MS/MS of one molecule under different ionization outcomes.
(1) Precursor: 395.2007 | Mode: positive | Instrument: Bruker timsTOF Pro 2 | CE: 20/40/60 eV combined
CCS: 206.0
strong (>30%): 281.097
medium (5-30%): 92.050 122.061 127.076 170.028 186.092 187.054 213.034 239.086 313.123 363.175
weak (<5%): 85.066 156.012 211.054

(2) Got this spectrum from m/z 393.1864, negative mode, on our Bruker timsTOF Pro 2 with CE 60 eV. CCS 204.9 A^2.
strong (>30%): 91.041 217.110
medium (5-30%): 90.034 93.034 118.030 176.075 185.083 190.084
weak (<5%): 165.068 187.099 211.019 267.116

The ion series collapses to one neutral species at 394.1934 from 395.2007 as [M+H]+; 394.1937 from 393.1864 as [M-H]-.
Formula: C20H30N2O4S
Fragments: from the [M+H]+ precursor, 363.175 C19H27N2O3S+; 313.123 C14H21N2O4S+; 281.097 C13H17N2O3S+; 127.076 C7H11O2+; 92.050 C6H6N+
Smiles: COC1(CC(=O)Nc2cccc(S(=O)(=O)N(C)C3CCCCC3)c2)CCC1
